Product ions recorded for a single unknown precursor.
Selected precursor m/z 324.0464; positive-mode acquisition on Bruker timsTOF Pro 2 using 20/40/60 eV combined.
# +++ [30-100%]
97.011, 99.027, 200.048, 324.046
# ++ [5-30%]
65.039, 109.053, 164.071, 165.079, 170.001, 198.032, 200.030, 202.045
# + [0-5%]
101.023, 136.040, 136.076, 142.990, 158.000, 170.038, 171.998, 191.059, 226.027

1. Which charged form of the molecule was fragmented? [M+H]+
2. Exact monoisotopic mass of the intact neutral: 323.0383
3. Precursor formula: C15H15ClNO3S+
4. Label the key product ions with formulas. 200.048 C9H11ClNO2+, 198.032 C9H9ClNO2+, 170.001 C7H5ClNO2+, 165.079 C9H11NO2+, 164.071 C9H10NO2+, 136.076 C8H10NO+, 99.027 C5H7S+, 97.011 C5H5S+
5. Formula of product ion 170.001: C7H5ClNO2+
6. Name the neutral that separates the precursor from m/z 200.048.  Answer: C6H4OS
7. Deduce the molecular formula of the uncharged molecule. C15H14ClNO3S
8. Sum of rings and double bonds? 9
9. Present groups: amide, benzene ring, thiophene, aryl chloride
10. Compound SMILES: c12cc(NC(=O)Cc3cccs3)c(Cl)cc1OCCCO2
